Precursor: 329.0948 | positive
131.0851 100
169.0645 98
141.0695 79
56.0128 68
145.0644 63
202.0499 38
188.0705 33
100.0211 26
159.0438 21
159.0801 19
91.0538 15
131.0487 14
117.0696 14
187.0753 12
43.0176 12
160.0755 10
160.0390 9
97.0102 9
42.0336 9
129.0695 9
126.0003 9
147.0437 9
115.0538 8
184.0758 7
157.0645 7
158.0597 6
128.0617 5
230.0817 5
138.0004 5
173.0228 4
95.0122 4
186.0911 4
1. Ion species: [M+H]+
2. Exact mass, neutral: 328.0882
3. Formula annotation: C17H16N2O3S
4. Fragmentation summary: 202.0499 C11H8NO3+, 169.0645 C12H9O+, 145.0644 C10H9O+, 131.0851 C10H11+, 56.0128 C2H2NO+
5. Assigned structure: O=C1OC2(CCN(C(=O)Nc3cccs3)CC2)c2ccccc21
6. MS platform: Orbitrap ID-X
7. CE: NCE 60%
